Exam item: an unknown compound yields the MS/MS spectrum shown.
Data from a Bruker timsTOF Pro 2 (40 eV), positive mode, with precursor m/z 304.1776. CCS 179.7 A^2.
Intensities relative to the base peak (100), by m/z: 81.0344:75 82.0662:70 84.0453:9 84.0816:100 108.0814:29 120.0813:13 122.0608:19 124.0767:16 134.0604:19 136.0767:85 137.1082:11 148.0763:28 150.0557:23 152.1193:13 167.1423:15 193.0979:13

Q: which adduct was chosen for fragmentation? [M+H]+. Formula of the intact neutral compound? C15H21N5O2. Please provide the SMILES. Cc1c(C(=O)N(C)Cc2ccco2)nnn1C1CCNCC1.
